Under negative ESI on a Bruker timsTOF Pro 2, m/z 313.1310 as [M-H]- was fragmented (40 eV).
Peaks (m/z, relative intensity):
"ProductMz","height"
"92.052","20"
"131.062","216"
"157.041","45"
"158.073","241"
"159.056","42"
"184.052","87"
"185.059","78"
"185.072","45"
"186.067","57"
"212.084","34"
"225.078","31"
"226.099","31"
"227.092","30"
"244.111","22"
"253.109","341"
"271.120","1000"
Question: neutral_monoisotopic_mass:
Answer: 314.1379
Question: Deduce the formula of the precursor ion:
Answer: C16H17N4O3-
Question: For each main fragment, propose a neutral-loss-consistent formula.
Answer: 271.120 C14H15N4O2-; 253.109 C14H13N4O-; 186.067 C10H8N3O-; 184.052 C10H6N3O-; 158.073 C9H8N3-
Question: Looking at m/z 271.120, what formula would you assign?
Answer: C14H15N4O2-
Question: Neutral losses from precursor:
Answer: C2H2O (ketene) to 271.120
Question: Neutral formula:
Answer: C16H18N4O3
Question: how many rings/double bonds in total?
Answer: 10
Question: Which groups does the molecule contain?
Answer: amide; alcohol; benzene ring; pyrrolidine; pyrazole
Question: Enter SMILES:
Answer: CC(=O)N1CC(O)CC1C(=O)Nc1cnn(-c2ccccc2)c1
